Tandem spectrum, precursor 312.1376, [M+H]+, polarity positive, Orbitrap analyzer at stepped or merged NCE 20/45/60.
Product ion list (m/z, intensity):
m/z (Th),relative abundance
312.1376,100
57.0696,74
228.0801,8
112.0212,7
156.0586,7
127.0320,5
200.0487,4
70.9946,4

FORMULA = C14H21N3O3S
SMILES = CCOC(=O)N1CCc2nc(NC(=O)C(C)(C)C)sc2C1
